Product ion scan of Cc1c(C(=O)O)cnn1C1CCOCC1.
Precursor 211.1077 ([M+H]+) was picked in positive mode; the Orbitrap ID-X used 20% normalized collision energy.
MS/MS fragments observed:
strong (>30%): 211.1078 [C10H15N2O3+] 127.0499 [C5H7N2O2+] 67.0539 [C5H7+] 85.0644 [C5H9O+]
medium (5-30%): 139.0500 [C6H7N2O2+] 57.0696 [C4H9+] 43.0177 [C2H3O+] 109.0394 [C5H5N2O+]
